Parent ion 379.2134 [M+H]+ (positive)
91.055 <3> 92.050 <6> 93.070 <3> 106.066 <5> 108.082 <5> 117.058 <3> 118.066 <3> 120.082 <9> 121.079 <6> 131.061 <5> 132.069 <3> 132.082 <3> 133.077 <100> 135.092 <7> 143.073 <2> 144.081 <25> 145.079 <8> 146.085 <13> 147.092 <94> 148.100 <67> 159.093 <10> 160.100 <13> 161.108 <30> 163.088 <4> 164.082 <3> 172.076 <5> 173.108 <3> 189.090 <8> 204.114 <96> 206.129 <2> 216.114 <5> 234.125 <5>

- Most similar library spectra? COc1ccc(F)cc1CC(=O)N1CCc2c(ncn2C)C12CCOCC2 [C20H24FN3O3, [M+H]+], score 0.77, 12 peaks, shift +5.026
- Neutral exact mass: 378.2056
- Formulas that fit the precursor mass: C16H32Cl2N6 (-1.1 ppm), C22H26N4O2 (+1.4 ppm), C19H30ClF3N2 (+3.1 ppm); 52 CHNOPSFCl formulas within 10 ppm
- Which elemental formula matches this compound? C22H26N4O2
- Formula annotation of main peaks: 204.114 C11H14N3O+; 161.108 C10H13N2+; 148.100 C9H12N2+; 147.092 C9H11N2+; 133.077 C8H9N2+
- 2D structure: c1c(CC(=O)N2CCc3c(ncn3C)C23CCOCC3)n(C)c2ccccc12
- Instrument: Bruker timsTOF Pro 2
- CE: 60 eV
- CCS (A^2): 189.6
